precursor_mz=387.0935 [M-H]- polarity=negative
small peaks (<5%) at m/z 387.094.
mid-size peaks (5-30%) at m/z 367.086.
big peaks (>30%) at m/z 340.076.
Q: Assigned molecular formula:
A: C18H17FN4O3S
Q: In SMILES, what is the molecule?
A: CN(C)S(=O)(=O)c1ccc(F)c(NC(=O)c2cnn(-c3ccccc3)c2)c1
Q: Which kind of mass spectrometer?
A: Bruker timsTOF Pro 2
Q: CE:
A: 20 eV
Q: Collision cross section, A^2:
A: 199.6
